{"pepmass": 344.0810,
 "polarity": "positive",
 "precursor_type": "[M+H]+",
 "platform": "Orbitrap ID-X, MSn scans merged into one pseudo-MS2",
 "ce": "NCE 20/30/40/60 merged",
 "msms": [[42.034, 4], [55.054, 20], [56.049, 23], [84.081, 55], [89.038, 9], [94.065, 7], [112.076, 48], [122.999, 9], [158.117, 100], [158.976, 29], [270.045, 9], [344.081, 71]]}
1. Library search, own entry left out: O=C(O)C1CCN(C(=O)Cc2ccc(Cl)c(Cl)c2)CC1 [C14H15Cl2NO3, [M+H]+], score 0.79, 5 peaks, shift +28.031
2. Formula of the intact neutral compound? C16H19Cl2NO3
3. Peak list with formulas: 158.976 C7H5Cl2+; 158.117 C8H16NO2+; 112.076 C6H10NO+; 84.081 C5H10N+; 56.049 C3H6N+
4. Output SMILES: CCOC(=O)C1CCN(C(=O)Cc2ccc(Cl)c(Cl)c2)CC1
